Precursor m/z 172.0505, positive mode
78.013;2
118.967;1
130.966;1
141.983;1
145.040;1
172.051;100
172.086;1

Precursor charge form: [M+H-H2O]+
neutral_monoisotopic_mass: 189.0538
Formula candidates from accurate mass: C9H7N3O2 (-0.2 ppm), C6H11ClF3N (+3.0 ppm)
Formula: C9H7N3O2
MS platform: Orbitrap ID-X
Energy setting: NCE 20
